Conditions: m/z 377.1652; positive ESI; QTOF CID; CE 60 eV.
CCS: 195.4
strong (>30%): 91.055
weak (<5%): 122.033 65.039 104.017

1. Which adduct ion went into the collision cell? [M+H]+
2. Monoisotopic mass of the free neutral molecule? 376.1569
3. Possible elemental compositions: C23H21FN2O2 (-2.1 ppm), C18H24N4O3S (+2.7 ppm), C24H25O2P (-3.4 ppm), C22H26ClFO2 (-6.9 ppm), C18H21FN4O4 (+8.6 ppm); 99 CHNOPSFCl formulas within 10 ppm
4. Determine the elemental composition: C18H24N4O3S
5. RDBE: 9
6. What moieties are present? sulfone; urea; benzene ring; pyrazole
7. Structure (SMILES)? CC1(C)CCN(C(=O)Nc2cnn(Cc3ccccc3)c2)CCS1(=O)=O
